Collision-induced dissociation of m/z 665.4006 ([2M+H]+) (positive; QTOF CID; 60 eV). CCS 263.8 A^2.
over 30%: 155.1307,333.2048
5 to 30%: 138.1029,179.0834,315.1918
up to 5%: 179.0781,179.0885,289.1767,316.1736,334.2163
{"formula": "C16H24N6O2", "smiles": "CC1Cc2c(C(=O)NCc3nnc(C(C)C)n3C)n[nH]c2C(C)O1"}
